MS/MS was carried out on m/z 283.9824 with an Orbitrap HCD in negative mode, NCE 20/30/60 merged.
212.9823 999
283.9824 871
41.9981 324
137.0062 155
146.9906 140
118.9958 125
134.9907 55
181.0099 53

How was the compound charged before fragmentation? [M-H]-
What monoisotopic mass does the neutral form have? 284.9907
Top-ranked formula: C11H5F2NO4S
Assign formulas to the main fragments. 212.9823 C9H3F2O2S-; 181.0099 C9H3F2O2-; 146.9906 C8H3OS-; 134.9907 C7H3OS-; 118.9958 C7H3S-; 41.9981 CNO-
Classification: Benzodioxoles
Structure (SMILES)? O=C1NC(=O)C(=Cc2ccc3c(c2)OC(F)(F)O3)S1
